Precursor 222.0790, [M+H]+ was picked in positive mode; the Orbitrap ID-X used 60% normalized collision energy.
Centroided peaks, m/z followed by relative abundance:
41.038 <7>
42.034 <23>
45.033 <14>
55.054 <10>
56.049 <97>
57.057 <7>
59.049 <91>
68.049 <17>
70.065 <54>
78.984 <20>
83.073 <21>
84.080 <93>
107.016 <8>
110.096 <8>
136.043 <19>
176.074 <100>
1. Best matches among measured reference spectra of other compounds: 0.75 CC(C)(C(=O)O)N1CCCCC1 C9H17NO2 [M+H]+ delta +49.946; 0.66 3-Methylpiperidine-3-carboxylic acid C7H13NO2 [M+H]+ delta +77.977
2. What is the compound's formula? C8H15NO4S
3. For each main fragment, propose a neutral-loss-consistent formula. 176.074 C7H14NO2S+, 84.080 C5H10N+, 83.073 C5H9N+, 78.984 CH3O2S+, 70.065 C4H8N+, 59.049 C3H7O+, 56.049 C3H6N+, 42.034 C2H4N+
4. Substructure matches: carboxylic acid; sulfone; tertiary amine
5. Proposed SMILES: CC(C)(C(=O)O)N1CCS(=O)(=O)CC1
